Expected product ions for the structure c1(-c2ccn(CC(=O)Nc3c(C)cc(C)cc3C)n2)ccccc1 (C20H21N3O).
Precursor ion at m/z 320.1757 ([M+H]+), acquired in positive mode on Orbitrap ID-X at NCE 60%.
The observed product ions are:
Peak m/z | 161.0835 | 157.0760 | 156.0681 | 148.1120 | 145.0759 | 142.0525 | 140.0494 | 133.0884 | 130.0650 | 128.0493 | 117.0571 | 116.0493 | 103.0539 | 95.0488 | 77.0383
RA | 4 | 100 | 4 | 7 | 2 | 2 | 18 | 2 | 60 | 12 | 4 | 2 | 8 | 5 | 2
annotation | C10H11NO+ | C10H9N2+ | C10H8N2+ | C10H14N+ | C9H9N2+ | C9H6N2+ | C10H6N+ | C9H11N+ | C9H8N+ | C9H6N+ | C8H7N+ | C8H6N+ | C8H7+ | - | C6H5+
